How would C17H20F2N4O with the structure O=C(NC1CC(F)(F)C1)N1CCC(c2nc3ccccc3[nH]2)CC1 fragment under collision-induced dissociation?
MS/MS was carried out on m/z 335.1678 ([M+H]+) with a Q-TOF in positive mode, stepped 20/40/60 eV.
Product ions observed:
| # | ProductMz | INTENSITY | Annotation |
| --- | --- | --- | --- |
| 1 | 119.061 | 6 | C7H7N2+ |
| 2 | 132.069 | 6 | C8H8N2+ |
| 3 | 156.069 | 5 | C7H9FN2O+ |
| 4 | 157.077 | 13 | C7H10FN2O+ |
| 5 | 158.084 | 16 | C10H10N2+ |
| 6 | 169.077 | 8 | C8H10FN2O+ |
| 7 | 170.084 | 7 | C11H10N2+ |
| 8 | 171.092 | 4 | C11H11N2+ |
| 9 | 185.108 | 30 | C9H14FN2O+ |
| 10 | 202.135 | 8 |  |
| 11 | 228.114 | 100 | C13H14N3O+ |
| 12 | 335.169 | 57 | C17H21F2N4O+ |
Collision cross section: 177.3
